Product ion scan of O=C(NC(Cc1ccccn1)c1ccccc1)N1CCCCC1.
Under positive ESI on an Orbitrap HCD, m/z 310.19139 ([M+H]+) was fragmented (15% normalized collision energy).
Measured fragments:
(86.09625, 373)  (101.10723, 24)  (127.08659, 32)  (171.14944, 39)  (182.09643, 245)  (225.10232, 1000)  (310.19088, 99)
